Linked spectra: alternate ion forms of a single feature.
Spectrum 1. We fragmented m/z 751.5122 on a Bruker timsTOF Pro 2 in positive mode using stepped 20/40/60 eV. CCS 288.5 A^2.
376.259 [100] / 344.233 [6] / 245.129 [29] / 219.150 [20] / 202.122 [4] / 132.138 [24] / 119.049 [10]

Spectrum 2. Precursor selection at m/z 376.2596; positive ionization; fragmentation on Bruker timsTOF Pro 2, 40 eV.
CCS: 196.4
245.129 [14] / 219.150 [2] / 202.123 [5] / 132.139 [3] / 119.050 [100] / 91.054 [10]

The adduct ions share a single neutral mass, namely 375.2525 from 751.5122 as [2M+H]+; 375.2523 from 376.2596 as [M+H]+.
Formula: C21H33N3O3
Fragments: from the [2M+H]+ precursor, 376.259 C21H34N3O3+; 245.129 C14H17N2O2+; 219.150 C13H19N2O+; 132.138 C7H18NO+; 119.049 C8H7O+
Smiles: COC(CNC(=O)NC1CCN(C(=O)c2ccc(C)cc2)CC1)C(C)(C)C
